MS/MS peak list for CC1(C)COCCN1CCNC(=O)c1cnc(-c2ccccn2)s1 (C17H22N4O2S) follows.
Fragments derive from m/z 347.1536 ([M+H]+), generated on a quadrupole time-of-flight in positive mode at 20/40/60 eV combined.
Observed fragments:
161.0174 [55] (C8H5N2S+)
189.0127 [45] (C9H5N2OS+)
232.0551 [100] (C11H10N3OS+)
275.0969 [2] (C13H15N4OS+)
347.1543 [75] (C17H23N4O2S+)
CCS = 184.5
